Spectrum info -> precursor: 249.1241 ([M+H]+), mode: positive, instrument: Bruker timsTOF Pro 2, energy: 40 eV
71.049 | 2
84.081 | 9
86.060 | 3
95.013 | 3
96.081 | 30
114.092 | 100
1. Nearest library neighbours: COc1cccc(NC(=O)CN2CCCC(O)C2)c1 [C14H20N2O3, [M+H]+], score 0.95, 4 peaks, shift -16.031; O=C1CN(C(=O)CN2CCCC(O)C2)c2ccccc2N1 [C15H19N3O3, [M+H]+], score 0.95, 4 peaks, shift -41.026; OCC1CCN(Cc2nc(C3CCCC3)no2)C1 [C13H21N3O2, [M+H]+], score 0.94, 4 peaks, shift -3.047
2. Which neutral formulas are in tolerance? C10H17FN2O4 (-1.7 ppm), C13H16N2O3 (+2.9 ppm), C11H21O4P (-3.7 ppm); 10 CHNOPSFCl formulas within 10 ppm
3. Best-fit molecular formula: C13H16N2O3
4. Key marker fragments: 84.081 = tetrahydropyridinium (piperidine type)
5. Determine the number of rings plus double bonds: 7
6. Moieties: alcohol; tertiary amine; piperidine; furan
7. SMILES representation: OC1CCCN(Cc2cc(-c3ccco3)on2)C1
